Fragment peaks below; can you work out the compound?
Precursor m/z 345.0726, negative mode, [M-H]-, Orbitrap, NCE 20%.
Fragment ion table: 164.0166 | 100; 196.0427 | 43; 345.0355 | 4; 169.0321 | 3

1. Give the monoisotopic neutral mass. 346.0810
2. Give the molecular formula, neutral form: C17H18N2O2S2
3. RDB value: 10
4. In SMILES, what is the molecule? COC(=O)c1c(NC(=S)NCc2ccccc2)sc2c1CCC2
